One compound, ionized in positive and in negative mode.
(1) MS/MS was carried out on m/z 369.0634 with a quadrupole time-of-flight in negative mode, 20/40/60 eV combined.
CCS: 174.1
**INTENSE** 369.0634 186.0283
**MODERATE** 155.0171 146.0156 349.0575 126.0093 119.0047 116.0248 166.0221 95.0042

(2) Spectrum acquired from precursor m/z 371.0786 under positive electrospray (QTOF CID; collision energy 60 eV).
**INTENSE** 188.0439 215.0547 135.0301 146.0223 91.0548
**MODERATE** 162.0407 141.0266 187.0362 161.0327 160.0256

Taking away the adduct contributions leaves 370.0707 from 369.0634 as [M-H]-; 370.0713 from 371.0786 as [M+H]+.
Q: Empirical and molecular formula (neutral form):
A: C15H13F3N4O2S
Q: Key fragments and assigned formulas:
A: from the [M+H]+ precursor, 215.0547 C8H6F3N4+; 188.0439 C7H5F3N3+; 91.0548 C7H7+
Q: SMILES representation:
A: n1nc2ccc(C(F)(F)F)cn2c1CNS(=O)(=O)Cc1ccccc1
